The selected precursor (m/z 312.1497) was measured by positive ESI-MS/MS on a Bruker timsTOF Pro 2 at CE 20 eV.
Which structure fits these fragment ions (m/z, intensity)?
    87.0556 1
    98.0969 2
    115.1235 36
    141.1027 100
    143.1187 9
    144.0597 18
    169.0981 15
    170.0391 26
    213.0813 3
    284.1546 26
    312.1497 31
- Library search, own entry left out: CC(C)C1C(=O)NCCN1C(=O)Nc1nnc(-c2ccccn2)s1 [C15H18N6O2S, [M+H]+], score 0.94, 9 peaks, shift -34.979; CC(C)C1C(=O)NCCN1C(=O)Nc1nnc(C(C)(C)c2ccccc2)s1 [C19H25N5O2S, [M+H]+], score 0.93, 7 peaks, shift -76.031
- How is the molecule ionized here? [M+H]+
- Possible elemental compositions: C11H15F2N9 (+1.8 ppm), C13H21N5O2S (+2.7 ppm), C12H26ClN3O2S (-3.2 ppm), C8H19F2N9S (-9.0 ppm); 29 CHNOPSFCl formulas within 10 ppm
- What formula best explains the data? C13H21N5O2S
- What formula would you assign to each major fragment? 284.1546 C12H22N5OS+, 141.1027 C7H13N2O+, 115.1235 C6H15N2+
- Annotated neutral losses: CO (carbon monoxide) to 284.1546
- In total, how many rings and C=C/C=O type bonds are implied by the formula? 6
- Putative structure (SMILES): C(C)(C)C1C(=O)NCCN1C(=O)Nc1nnc(C(C)C)s1
